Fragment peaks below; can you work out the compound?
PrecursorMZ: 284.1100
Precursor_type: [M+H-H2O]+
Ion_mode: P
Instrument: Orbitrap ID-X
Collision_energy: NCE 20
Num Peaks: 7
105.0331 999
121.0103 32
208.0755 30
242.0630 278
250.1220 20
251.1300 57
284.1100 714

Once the [M+H-H2O]+ adduct is accounted for, M = 284.1100 + 17.0033 = 301.1133 Da.
Considering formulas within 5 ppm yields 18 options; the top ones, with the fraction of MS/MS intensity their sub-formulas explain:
C9H15N7O5 -0.6 ppm, 90%
C17H19NO2S -1.2 ppm, 100%
C14H17F2NO4 +2.4 ppm, 70%
C14H20FNO3S -5.0 ppm, 73%
m/z 121.0103 unexplained by C9H15N7O5; explained by C17H19NO2S as C7H5S+.
The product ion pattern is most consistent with C17H19NO2S (mass error -1.2 ppm, RDBE 9).
Fragment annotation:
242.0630 C14H12NOS+, loss of propene (C3H6)
121.0103 C7H5S+, loss of C10H13NO
105.0331 C7H5O+, loss of C10H13NS; benzoyl
Conclusion: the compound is c1ccccc1C(=O)CC(O)c1cccn(C(C)C)c1=S, formula C17H19NO2S.
